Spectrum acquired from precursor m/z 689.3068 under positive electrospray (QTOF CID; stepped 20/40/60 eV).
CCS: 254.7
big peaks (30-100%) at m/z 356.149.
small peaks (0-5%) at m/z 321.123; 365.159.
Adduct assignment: [2M+Na]+. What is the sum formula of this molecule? C19H19N5O. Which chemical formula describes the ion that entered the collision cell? C38H38N10NaO2+.
